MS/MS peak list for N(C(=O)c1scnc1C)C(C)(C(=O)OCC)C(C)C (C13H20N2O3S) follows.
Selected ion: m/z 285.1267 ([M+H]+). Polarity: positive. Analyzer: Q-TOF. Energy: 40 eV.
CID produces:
[126.001, 1000] C5H4NOS+ / [98.006, 178] C4H4NS+ / [100.022, 83] C4H6NS+ / [70.994, 70] / [211.091, 42] C10H15N2OS+ / [86.096, 31] C5H12N+
